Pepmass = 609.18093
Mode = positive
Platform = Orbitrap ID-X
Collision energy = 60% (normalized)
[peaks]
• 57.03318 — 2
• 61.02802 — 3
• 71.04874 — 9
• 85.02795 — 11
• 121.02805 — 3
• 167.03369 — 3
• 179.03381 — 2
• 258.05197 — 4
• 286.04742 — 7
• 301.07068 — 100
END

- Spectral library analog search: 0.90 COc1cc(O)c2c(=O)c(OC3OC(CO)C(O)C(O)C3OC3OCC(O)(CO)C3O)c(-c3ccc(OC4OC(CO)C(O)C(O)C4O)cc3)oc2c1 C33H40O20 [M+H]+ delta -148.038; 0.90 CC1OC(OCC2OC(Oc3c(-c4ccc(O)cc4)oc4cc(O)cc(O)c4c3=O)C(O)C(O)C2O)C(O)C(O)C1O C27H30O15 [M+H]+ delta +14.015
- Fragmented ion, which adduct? [M+H]+
- Formula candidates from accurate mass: C25H30ClFN8O5S (+0.7 ppm), C28H32O15 (-0.8 ppm), C23H35Cl2F4N4O4P (+4.5 ppm); 474 CHNOPSFCl formulas within 5 ppm
- Formula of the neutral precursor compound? C28H32O15
- Major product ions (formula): 301.07068 C16H13O6+; 85.02795 C4H5O2+; 71.04874 C4H7O+
- Into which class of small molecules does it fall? Flavonoids / Flavonoid glycosides
- Compound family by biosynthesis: Shikimates and Phenylpropanoids / Flavonoids / Flavonols
- functional_groups: phenol; alcohol; methoxy; glycoside; benzene ring
- SMILES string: COc1ccc(-c2oc3cc(OC4OC(C)C(O)C(O)C4O)cc(O)c3c(=O)c2OC2OC(CO)C(O)C(O)C2O)cc1
